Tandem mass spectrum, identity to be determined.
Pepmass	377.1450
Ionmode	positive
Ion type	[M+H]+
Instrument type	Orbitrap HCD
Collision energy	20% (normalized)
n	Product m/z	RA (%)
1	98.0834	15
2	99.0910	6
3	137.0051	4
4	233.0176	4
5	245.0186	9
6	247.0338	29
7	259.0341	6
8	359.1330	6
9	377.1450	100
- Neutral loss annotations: H2O (water) to 359.1330
- What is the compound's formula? C20H25ClN2OS
- Deduced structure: CC(O)c1cc(Cl)ccc1Sc1ccccc1CN1CCN(C)CC1
